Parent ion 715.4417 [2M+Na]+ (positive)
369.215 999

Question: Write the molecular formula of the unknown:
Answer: C20H30N2O3
Question: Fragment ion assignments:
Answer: 369.215 C20H30N2NaO3+
Question: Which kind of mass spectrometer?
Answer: Bruker timsTOF Pro 2
Question: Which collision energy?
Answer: 40 eV
Question: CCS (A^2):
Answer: 263.6
